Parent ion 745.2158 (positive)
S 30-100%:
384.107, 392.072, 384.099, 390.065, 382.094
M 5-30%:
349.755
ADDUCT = [2M+Na]+
NEUTRAL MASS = 361.1130
FORMULA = C14H23N3O4S2
PRECURSOR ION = C28H46N6NaO8S4+
INSTRUMENT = Bruker timsTOF Pro 2
COLLISION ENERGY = 20 eV
CCS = 261.3
